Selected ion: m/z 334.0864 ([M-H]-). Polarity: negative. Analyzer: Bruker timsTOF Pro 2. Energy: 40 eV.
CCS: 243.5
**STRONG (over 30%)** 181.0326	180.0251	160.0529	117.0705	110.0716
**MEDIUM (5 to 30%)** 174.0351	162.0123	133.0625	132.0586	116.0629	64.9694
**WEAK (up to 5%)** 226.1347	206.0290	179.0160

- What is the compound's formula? C15H17N3O4S
- Structure, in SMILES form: CN(c1cnn(C)c1)S(=O)(=O)c1cc(C(=O)O)cc2c1CCC2
